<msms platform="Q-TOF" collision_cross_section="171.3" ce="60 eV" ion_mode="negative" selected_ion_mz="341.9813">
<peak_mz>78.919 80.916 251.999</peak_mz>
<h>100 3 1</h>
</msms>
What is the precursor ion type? [M-H]-. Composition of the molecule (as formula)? C13H14BrNO3S. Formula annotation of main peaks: 78.919 Br-. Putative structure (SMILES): Cc1c(Br)cccc1C(=O)NC1(C(=O)O)CCSC1. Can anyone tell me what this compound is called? 3-(3-bromo-2-methylbenzamido)thiolane-3-carboxylic acid.
